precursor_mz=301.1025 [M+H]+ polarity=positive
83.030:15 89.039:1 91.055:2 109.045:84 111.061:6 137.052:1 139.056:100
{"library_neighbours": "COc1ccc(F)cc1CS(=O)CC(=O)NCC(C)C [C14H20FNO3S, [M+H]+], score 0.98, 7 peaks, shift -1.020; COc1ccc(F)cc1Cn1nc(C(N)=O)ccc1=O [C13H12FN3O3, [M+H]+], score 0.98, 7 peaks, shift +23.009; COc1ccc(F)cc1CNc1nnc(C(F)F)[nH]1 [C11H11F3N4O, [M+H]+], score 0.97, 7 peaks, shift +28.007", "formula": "C13H17FN2O3S", "fragments": "139.056 C8H8FO+; 111.061 C7H8F+; 109.045 C7H6F+; 83.030 C5H4F+", "smiles": "CCNC(=O)NC(=O)CSCc1cc(F)ccc1OC", "instrument": "Bruker timsTOF Pro 2", "collision_energy": "stepped 20/40/60 eV", "ccs": "156.4"}
